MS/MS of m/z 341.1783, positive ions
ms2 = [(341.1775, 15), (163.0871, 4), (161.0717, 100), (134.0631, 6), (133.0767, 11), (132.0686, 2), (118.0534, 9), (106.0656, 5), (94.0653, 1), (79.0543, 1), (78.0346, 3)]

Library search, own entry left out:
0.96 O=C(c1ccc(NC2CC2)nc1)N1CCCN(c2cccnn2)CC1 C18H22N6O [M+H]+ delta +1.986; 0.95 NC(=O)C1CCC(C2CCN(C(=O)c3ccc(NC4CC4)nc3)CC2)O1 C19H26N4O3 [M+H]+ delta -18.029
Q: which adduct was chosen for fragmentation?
[M+H]+
State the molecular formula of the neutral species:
C19H21FN4O
Anyone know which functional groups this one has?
amide; aniline nitrogen; benzene ring; pyridine; pyrrolidine; aryl fluoride
Annotated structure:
O=C(Nc1c(F)cccc1N1CCCC1)c1ccc(NC2CC2)nc1
Instrument:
Bruker timsTOF Pro 2
Energy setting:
stepped 20/40/60 eV
Collision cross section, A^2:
183.6
